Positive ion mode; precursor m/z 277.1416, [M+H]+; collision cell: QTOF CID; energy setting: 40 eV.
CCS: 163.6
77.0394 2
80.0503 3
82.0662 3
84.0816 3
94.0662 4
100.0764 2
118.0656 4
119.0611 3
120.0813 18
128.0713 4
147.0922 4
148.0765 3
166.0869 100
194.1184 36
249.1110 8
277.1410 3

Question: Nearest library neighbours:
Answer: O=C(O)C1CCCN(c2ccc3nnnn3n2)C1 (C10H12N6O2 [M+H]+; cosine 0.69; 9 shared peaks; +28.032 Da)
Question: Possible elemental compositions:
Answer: C17H21FS (-1.7 ppm), C12H16N6O2 (+3.1 ppm), C14H22F2OS (-5.9 ppm), C17H18F2O (+6.3 ppm), C11H20N2O6 (+7.9 ppm); 17 CHNOPSFCl formulas within 10 ppm
Question: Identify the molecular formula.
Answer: C12H16N6O2
Question: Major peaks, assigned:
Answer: 249.1110 C10H13N6O2+, 128.0713 C6H10NO2+, 94.0662 C6H8N+, 84.0816 C5H10N+, 80.0503 C5H6N+
Question: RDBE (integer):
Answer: 8
Question: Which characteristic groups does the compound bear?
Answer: ester, piperidine
Question: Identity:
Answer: ethyl 1-{[1,2,3,4]tetrazolo[1,5-b]pyridazin-6-yl}piperidine-3-carboxylate
Question: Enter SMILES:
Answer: CCOC(=O)C1CCCN(c2ccc3nnnn3n2)C1
